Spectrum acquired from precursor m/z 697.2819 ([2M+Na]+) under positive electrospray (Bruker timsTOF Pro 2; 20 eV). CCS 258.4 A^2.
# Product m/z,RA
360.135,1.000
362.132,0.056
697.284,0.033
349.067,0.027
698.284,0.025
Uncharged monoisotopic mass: 337.1460. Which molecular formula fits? C16H23N3O3S.
